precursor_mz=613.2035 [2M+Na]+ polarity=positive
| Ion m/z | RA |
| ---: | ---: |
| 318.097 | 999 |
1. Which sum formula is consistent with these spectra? C15H13N5O2
2. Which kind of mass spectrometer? Bruker timsTOF Pro 2
3. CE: 20 eV
4. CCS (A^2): 243.3
